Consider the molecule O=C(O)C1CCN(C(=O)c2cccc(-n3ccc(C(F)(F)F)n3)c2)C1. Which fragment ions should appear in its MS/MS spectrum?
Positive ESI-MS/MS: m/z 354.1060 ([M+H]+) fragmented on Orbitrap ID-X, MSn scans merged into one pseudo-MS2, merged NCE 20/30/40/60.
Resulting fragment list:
30-100% at m/z 191.0416	211.0480	239.0429.
5-30% at m/z 93.0573	114.0338	134.0600	142.0526	149.0711	164.0307	184.0370	229.0585	354.1061.
